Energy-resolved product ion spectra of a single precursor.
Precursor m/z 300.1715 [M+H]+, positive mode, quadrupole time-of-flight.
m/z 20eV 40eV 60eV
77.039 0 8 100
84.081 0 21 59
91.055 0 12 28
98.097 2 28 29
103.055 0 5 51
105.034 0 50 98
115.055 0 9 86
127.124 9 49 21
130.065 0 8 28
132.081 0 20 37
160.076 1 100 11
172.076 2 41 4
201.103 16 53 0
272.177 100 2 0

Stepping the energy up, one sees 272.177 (C16H22N3O+) lose its lead to 77.039 (C6H5+).
{"fragments": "272.177 C16H22N3O+, 201.103 C12H13N2O+, 172.076 C11H10NO+, 160.076 C10H10NO+, 132.081 C9H10N+, 130.065 C9H8N+, 127.124 C7H15N2+, 98.097 C6H12N+", "formula": "C17H21N3O2", "smiles": "CC(C)C1C(=O)NCCN1Cc1cc(-c2ccccc2)on1"}
